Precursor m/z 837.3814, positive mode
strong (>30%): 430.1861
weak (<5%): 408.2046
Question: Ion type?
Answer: [2M+Na]+
Question: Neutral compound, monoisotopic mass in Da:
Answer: 407.1957
Question: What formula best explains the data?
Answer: C22H25N5O3
Question: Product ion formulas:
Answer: 430.1861 C22H25N5NaO3+
Question: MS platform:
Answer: Bruker timsTOF Pro 2
Question: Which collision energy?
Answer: 40 eV
Question: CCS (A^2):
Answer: 278.4
